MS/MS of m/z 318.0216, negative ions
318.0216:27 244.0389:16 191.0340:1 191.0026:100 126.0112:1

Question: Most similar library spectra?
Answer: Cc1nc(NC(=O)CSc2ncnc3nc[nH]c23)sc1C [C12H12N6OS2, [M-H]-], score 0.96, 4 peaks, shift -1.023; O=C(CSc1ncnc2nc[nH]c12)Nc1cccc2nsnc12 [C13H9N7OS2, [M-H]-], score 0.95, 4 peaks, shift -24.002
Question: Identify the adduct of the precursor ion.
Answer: [M-H]-
Question: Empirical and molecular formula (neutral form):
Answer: C13H10ClN5OS
Question: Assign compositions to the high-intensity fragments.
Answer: 191.0026 C7H3N4OS-
Question: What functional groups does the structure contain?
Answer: amide; thioether; benzene ring; imidazole; pyrimidine; aryl chloride
Question: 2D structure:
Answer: O=C(CSc1ncnc2nc[nH]c12)Nc1ccccc1Cl
Question: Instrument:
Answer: Orbitrap ID-X
Question: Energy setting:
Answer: 20% (normalized)
